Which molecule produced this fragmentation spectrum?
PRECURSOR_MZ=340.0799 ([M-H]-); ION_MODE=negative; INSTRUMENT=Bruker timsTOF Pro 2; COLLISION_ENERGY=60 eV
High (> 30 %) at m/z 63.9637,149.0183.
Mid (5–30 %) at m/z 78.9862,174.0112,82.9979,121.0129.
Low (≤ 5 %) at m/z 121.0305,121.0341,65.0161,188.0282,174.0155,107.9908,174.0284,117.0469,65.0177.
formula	C14H19N3O3S2
smiles	CC(C)(C)S(=O)(=O)CCNC(=O)c1cc(-c2cccs2)n[nH]1
